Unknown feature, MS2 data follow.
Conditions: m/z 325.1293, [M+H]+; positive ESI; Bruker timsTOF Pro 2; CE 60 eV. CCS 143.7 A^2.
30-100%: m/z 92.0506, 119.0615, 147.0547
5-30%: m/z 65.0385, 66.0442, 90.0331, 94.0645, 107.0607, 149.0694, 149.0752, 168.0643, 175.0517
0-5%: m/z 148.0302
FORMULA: C17H16N4O3
GROUPS: amide; benzene ring; imidazole
NAME: N-(4-acetamidophenyl)-1-methyl-2-oxo-2,3-dihydro-1H-1,3-benzodiazole-5-carboxamide
SMILES: CC(=O)Nc1ccc(NC(=O)c2ccc3c(c2)[nH]c(=O)n3C)cc1
